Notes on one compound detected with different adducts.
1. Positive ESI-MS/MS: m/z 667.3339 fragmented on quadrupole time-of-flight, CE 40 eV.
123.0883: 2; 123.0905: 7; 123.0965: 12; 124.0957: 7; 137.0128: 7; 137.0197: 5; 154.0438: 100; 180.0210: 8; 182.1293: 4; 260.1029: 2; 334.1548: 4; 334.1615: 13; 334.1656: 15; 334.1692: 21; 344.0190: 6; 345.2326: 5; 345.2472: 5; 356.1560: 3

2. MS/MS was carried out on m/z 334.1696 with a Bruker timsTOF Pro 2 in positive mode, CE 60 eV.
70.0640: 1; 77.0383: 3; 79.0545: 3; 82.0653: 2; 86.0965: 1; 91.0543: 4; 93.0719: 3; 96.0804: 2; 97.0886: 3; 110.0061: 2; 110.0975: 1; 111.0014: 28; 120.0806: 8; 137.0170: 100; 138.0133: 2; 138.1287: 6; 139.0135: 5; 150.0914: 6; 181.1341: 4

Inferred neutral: 333.1633 from 667.3339 as [2M+H]+; 333.1623 from 334.1696 as [M+H]+
formula	C16H23N5OS
fragments	from the [M+H]+ precursor, 181.1341 C10H17N2O+; 150.0914 C9H12NO+; 138.1287 C9H16N+; 137.0170 C6H5N2S+; 120.0806 C8H10N+
name	3-({imidazo[2,1-b][1,3]thiazol-6-yl}methyl)-1-{9-methyl-9-azabicyclo[3.3.1]nonan-3-yl}urea
smiles	CN1C2CCCC1CC(NC(=O)NCc1cn3ccsc3n1)C2
